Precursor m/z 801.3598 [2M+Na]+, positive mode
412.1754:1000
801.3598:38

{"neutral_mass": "389.1852", "formula": "C22H23N5O2", "fragments": "412.1754 C22H23N5NaO2+", "instrument": "Bruker timsTOF Pro 2", "collision_energy": "stepped 20/40/60 eV", "ccs": "287.6"}
